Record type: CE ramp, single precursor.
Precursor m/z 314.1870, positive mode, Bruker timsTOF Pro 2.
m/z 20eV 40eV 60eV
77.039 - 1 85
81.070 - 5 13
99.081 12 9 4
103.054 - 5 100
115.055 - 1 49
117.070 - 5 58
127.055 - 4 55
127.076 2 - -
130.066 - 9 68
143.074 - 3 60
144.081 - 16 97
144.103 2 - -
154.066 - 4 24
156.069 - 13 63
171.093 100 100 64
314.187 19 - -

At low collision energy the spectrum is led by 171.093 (C11H11N2+); at high energy, 103.054 (C8H7+) takes over.
{"adduct": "[M+H]+", "fragments": "171.093 C11H11N2+; 156.069 C10H8N2+; 154.066 C11H8N+; 144.081 C10H10N+; 143.074 C10H9N+; 130.066 C9H8N+; 103.054 C8H7+; 99.081 C6H11O+", "formula": "C18H23N3O2", "smiles": "CC(NC(=O)C1(C)CCOCC1)c1cccc(-n2cccn2)c1"}
